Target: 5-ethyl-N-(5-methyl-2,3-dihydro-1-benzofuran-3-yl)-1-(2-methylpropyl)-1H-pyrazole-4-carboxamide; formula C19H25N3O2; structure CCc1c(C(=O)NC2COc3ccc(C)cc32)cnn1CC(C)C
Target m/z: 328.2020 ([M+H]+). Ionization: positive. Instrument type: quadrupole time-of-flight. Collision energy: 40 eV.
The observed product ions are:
Product m/z	196.1455	179.1185	140.0825	133.0654	123.0557	105.0705	97.0763	85.0398
RelativeIntensity	0.11	0.02	1.00	0.12	0.67	0.13	0.34	0.05
label	C10H18N3O+	C10H15N2O+	C6H10N3O+	C9H9O+	C6H7N2O+	C8H9+	C5H9N2+	-
